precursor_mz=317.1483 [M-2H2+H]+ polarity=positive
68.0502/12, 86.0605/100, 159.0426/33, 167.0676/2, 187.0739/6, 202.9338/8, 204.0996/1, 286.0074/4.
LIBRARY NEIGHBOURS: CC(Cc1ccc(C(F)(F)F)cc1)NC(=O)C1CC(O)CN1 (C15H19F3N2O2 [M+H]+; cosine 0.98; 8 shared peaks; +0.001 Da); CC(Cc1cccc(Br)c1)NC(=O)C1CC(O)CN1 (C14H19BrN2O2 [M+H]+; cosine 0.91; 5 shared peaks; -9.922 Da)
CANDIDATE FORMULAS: C17H24N2O4 (-4.0 ppm), C13H20N8O2 (+4.4 ppm), C13H28N4OS2 (+5.8 ppm), C10H24N8O2S (-6.2 ppm); 26 CHNOPSFCl formulas within 10 ppm
FORMULA: C17H24N2O4
FRAGMENTS: 159.0426 C10H7O2+; 86.0605 C4H8NO+; 68.0502 C4H6N+
RDBE: 7
GROUPS: carboxylic acid; amide; tertiary amine; benzene ring; piperazine
SMILES: Cc1cc(C)cc(OCC(=O)N2CCN(CCC(=O)O)CC2)c1
INSTRUMENT: Bruker timsTOF Pro 2
COLLISION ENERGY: 40 eV
CCS: 167.4
